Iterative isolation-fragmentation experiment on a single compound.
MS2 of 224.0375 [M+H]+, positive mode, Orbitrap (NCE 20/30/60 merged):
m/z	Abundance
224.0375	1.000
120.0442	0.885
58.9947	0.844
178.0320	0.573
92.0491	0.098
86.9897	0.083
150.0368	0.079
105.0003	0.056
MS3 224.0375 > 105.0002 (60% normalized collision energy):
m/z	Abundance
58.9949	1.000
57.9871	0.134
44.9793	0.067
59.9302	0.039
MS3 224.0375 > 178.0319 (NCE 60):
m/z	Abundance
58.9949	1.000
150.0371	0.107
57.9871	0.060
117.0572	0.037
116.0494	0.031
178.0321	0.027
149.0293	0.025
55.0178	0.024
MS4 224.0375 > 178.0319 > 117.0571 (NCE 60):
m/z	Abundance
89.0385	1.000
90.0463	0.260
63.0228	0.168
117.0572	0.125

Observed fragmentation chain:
C10H10NO3S+ -(C7H5NO)-> C3H5O2S+
C10H10NO3S+ -(CH2O2)-> C9H8NOS+ -(CHOS)-> C8H7N+
{"formula": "C10H9NO3S", "class": "Carboxylic acids and derivatives", "smiles": "O=C(O)C1CSC(c2ccccc2O)=N1", "name": "Dihydroaeruginoic acid", "reported_from": "Zymoseptoria tritici, Septoria tritici"}
